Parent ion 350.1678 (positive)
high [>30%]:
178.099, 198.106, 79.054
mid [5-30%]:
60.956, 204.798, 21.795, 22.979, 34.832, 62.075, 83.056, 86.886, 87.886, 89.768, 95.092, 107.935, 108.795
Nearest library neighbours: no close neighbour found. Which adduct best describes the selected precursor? [M+H]+. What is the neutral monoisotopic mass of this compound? 349.1602. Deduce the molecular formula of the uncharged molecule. C18H21F2N3O2. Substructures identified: amide; benzene ring; pyrazole. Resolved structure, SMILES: Cc1ccc2c(c1)C(NC(=O)c1nn(CC(C)C)cc1C(F)F)CO2. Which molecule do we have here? 4-(difluoromethyl)-N-(5-methyl-2,3-dihydro-1-benzofuran-3-yl)-1-(2-methylpropyl)-1H-pyrazole-3-carboxamide. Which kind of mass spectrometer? Bruker timsTOF Pro 2. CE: 40 eV. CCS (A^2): 265.2.
